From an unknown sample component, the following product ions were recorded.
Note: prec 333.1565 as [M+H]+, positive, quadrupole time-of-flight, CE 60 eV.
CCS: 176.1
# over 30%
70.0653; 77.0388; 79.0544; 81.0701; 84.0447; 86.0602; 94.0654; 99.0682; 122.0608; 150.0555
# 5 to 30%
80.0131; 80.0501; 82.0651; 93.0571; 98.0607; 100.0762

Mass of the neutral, [M+H]+ basis: 333.1565 - 1.0073 = 332.1492 Da
Accurate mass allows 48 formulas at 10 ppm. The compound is C16H20N4O4 (+2.3 ppm, 9 rings plus double bonds).
Main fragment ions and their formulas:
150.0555 C8H8NO2+, loss of C8H13N3O2
122.0608 C7H8NO+, loss of C9H13N3O3
98.0607 C5H8NO+, loss of C11H13N3O3
94.0654 C6H8N+, loss of C10H13N3O4
86.0602 C4H8NO+, loss of C12H13N3O3
84.0447 C4H6NO+, loss of C12H15N3O3
70.0653 C4H8N+, loss of C12H13N3O4
Structural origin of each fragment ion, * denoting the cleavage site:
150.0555 *C(=O)c1noc2c1CCCC2
122.0608 *c1noc2c1CCCC2
98.0607 *C1C(C)OCCN1*
Conclusion: 3-[(2R,3S)-2-methyl-3-(3-methyl-1,2,4-oxadiazol-5-yl)morpholine-4-carbonyl]-4,5,6,7-tetrahydro-1,2-benzoxazole, C16H20N4O4, Cc1noc(C2C(C)OCCN2C(=O)c2noc3c2CCCC3)n1.
